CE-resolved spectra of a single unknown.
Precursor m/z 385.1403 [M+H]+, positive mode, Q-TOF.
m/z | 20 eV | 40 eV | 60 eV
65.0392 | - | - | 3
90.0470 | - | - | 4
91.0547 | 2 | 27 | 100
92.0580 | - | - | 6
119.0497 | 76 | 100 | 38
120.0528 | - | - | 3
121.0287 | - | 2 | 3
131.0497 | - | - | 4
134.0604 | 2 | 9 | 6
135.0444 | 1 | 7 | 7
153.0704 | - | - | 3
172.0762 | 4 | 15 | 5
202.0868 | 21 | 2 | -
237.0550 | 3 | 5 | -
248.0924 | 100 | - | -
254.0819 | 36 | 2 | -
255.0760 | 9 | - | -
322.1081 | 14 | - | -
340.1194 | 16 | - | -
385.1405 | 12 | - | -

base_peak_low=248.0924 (C13H14NO4+); base_peak_high=91.0547 (C7H7+)
Major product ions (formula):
340.1194 C19H18NO5+, 322.1081 C19H16NO4+, 254.0819 C15H12NO3+, 248.0924 C13H14NO4+, 202.0868 C12H12NO2+, 172.0762 C11H10NO+, 119.0497 C8H7O+, 91.0547 C7H7+
Formula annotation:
C20H20N2O6
Suggested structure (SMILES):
NC(=O)c1ccccc1OCc1cccc(C(=O)N2CCOCC2C(=O)O)c1
Identify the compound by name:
4-{3-[(2-carbamoylphenoxy)methyl]benzoyl}morpholine-3-carboxylic acid
